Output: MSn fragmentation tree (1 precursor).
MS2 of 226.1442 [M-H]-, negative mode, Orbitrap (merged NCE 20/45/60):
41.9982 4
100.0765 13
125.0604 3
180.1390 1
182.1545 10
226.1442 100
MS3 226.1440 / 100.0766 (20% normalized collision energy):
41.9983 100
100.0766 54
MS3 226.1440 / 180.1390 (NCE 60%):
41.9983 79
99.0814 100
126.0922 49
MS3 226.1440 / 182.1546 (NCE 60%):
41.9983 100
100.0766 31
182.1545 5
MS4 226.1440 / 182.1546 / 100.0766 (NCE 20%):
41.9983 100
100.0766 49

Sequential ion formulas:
C12H20NO3-, minus C7H10O2 gives C5H10NO-
C12H20NO3-, minus CH2O2 gives C11H18NO-
C12H20NO3-, minus CO2 gives C11H20NO-, minus C6H10 gives C5H10NO-
{"formula": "C12H21NO3", "smiles": "CC(C)(C)C(=O)NC1CCC(C(=O)O)CC1"}
